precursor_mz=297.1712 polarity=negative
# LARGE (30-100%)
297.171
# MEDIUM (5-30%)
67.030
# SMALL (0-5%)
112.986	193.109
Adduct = [M-H]-
Neutral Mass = 298.1794
Candidate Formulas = C16H26O5 (+1.5 ppm), C14H28F2O2S (+2.2 ppm), C17H22N4O (-3.0 ppm); 11 CHNOPSFCl formulas within 5 ppm
Formula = C17H22N4O
Fragments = 67.030 C3H3N2-
Rdbe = 9
Smiles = O=C(NC1CCN(CCc2ccccc2)CC1)c1ccn[nH]1
Instrument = Orbitrap ID-X
Collision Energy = NCE 20%
